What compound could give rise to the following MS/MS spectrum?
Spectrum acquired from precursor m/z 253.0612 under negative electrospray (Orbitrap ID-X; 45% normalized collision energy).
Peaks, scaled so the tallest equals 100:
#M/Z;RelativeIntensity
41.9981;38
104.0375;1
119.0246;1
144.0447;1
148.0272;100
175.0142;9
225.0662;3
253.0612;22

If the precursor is [M-H]-, then M = 253.0612 + 1.0073 = 254.0685 Da.
The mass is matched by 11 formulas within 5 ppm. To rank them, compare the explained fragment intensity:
C14H10N2O3 -2.6 ppm, 100%
C6H12ClFN6O2 -3.8 ppm, 99%
C8H11N6O2P +1.4 ppm, 92%
C7H7FN8O2 +3.5 ppm, 92%
The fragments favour C14H10N2O3 (-2.6 ppm; RDBE 11).
What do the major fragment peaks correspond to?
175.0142 C8H3N2O3-, loss of benzene (C6H6)
148.0272 C7H4N2O2-, loss of C7H5O
41.9981 CNO-, loss of C13H9NO2; cyanate
Assign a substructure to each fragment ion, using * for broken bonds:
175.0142 *C(=O)Nc1ccc2oc(=O)[nH]c2c1
148.0272 *Nc1ccc2oc(=O)[nH]c2c1
Verdict: O=C(Nc1ccc2oc(=O)[nH]c2c1)c1ccccc1 (formula C14H10N2O3).
